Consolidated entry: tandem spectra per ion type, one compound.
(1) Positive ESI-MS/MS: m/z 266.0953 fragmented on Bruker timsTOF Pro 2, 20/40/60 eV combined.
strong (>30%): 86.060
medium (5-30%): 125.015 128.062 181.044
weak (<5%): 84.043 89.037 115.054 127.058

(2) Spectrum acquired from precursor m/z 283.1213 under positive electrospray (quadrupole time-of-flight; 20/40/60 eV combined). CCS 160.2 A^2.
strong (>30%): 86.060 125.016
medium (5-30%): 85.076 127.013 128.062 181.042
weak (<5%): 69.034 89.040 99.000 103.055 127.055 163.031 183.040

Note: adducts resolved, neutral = 282.1146 from 266.0953 as [M+H-NH3]+; 282.1140 from 283.1213 as [M+H]+.
1. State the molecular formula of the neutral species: C14H19ClN2O2
2. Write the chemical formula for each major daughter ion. from the [M+H]+ precursor, 181.042 C10H10ClO+; 128.062 C10H8+; 125.016 C7H6Cl+; 86.060 C4H8NO+; 85.076 C4H9N2+
3. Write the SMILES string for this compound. C(CCC(=O)NCCCC(N)=O)c1ccc(Cl)cc1
